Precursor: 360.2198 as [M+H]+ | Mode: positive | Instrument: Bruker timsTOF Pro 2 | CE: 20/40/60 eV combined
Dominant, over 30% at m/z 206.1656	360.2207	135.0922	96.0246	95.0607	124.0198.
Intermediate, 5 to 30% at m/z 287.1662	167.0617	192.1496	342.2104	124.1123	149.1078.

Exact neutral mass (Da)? 359.2121. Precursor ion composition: C19H27FN5O+. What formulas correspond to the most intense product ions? 206.1656 C12H20N3+; 135.0922 C8H11N2+; 96.0246 C5H3FN+. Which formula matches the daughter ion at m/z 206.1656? C12H20N3+. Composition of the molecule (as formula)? C19H26FN5O. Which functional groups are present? amide; tertiary amine; pyridine; piperidine; pyrazole; aryl fluoride. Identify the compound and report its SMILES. CCN1CCCC(CN(C)C(=O)c2ccc(F)cn2)C1c1cnn(C)c1.
